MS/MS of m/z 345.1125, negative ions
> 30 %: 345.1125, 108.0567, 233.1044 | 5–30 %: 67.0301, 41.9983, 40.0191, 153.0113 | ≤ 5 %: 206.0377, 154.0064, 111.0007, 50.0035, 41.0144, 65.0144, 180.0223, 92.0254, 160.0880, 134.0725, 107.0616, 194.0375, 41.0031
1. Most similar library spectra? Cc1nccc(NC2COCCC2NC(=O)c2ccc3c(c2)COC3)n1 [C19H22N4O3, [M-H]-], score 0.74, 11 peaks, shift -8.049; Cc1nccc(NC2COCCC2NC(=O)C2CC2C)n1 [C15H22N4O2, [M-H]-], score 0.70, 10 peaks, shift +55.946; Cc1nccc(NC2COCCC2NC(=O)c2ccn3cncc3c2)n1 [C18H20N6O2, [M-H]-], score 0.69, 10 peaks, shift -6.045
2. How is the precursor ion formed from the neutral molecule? [M-H]-
3. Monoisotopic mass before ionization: 346.1197
4. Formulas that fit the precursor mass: C14H22N2O6S (-0.2 ppm), C17H19ClN4O2 (+0.4 ppm), C20H20F2OS (-1.5 ppm), C17H18F4O3 (+1.6 ppm), C11H23FN2O7S (-3.5 ppm); 45 CHNOPSFCl formulas within 5 ppm
5. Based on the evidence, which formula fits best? C17H19ClN4O2
6. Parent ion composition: C17H18ClN4O2-
7. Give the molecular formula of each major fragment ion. 233.1044 C11H13N4O2-, 108.0567 C5H6N3-, 41.9983 CNO-
8. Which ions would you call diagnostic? 41.9983 = cyanate
9. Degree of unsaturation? 10
10. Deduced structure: Cc1nccc(NC2COCCC2NC(=O)c2ccc(Cl)cc2)n1
11. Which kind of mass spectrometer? Orbitrap ID-X, MSn scans merged into one pseudo-MS2
12. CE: NCE 20/40/45/60 merged
